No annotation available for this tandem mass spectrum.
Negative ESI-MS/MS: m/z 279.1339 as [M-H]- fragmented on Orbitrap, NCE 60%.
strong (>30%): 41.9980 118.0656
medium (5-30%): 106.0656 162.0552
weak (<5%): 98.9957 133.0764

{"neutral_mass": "280.1423", "precursor_ion": "C14H19N2O4-", "fragments": "118.0656 C8H8N-; 106.0656 C7H8N-; 41.9980 CNO-", "diagnostic_ions": "41.9980 = cyanate", "formula": "C14H20N2O4", "rdbe": "6", "groups": "carboxylic acid, aniline nitrogen, carbamate, benzene ring", "smiles": "CC(C)(C)OC(=O)NC(Cc1cccc(N)c1)C(=O)O"}
